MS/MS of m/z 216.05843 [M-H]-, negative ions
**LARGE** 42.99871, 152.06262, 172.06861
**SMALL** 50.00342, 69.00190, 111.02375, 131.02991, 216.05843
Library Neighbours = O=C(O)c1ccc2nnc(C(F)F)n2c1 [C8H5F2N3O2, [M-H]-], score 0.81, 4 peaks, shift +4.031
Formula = C8H9F2N3O2
Neutral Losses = CO2 (carbon dioxide) to 172.06861
Rdbe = 5
Name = 3-(difluoromethyl)-5H,6H,7H,8H-[1,2,4]triazolo[4,3-a]pyridine-6-carboxylic acid
Smiles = O=C(O)C1CCc2nnc(C(F)F)n2C1
Instrument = Orbitrap ID-X, MSn scans merged into one pseudo-MS2
Collision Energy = NCE 15/20/30/40/60 merged
